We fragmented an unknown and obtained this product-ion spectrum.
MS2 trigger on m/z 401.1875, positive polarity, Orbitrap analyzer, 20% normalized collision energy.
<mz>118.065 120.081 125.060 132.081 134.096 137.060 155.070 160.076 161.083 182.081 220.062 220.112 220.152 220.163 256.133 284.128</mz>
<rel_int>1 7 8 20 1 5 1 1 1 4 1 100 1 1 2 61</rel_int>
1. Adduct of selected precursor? [M+H]+
2. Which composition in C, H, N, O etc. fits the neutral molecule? C25H24N2O3
3. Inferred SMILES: COc1ccccc1OCC(=O)NCC(c1ccccc1)c1c[nH]c2ccccc12
